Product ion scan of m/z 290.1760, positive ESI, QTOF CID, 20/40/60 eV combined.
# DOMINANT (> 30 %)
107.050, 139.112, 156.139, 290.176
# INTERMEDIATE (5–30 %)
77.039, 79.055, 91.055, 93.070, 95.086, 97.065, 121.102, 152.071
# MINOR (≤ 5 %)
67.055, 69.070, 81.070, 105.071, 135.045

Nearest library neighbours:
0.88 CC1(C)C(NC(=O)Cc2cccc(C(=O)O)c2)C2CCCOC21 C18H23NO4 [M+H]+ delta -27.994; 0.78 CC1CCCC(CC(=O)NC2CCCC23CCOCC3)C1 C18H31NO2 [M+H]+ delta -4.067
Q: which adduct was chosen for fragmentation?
[M+H]+
Molecular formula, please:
C17H23NO3
SMILES:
CC1(C)C(NC(=O)Cc2ccccc2O)C2CCCOC21
